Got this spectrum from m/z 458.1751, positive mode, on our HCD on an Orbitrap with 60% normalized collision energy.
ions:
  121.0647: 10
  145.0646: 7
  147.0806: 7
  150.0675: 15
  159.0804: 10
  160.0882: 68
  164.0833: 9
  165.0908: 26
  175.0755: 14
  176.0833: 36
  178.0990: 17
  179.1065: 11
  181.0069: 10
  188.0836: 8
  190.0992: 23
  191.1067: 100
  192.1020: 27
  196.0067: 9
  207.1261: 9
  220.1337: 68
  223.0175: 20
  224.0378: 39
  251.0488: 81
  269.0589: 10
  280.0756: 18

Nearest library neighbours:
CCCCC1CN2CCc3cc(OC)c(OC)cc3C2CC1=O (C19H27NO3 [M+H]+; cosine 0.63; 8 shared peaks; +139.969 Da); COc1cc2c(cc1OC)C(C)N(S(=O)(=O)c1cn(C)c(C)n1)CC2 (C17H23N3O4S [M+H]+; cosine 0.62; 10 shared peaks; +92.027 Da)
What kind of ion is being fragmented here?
[M+H]+
Monoisotopic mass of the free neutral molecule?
457.1671
Candidate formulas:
C17H26F3N3O8 (+1.4 ppm), C23H27N3O5S (+1.5 ppm), C17H30Cl2F5N3O (-1.7 ppm), C24H20FN7O2 (+3.4 ppm), C16H30ClF2N7S2 (+3.8 ppm); 110 CHNOPSFCl formulas within 5 ppm
What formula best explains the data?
C23H27N3O5S
Elemental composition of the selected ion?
C23H28N3O5S+
What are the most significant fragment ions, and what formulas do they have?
223.0175 C9H7N2O3S+; 220.1337 C13H18NO2+; 192.1020 C11H14NO2+; 191.1067 C12H15O2+; 190.0992 C12H14O2+; 176.0833 C11H12O2+; 165.0908 C10H13O2+; 160.0882 C11H12O+
Determine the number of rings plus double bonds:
12
In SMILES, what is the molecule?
C(c1nc2sc(C(=O)OCC)c(C)c2c(=O)[nH]1)N1CCc2cc(OC)c(OC)cc2C1C
